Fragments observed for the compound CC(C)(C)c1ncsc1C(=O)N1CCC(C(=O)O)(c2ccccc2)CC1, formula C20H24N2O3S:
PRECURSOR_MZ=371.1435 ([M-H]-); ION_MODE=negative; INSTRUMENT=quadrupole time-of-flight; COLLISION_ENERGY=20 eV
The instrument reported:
>30% | 140.054 / 327.155
5-30% | 113.043
Collision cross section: 194.8
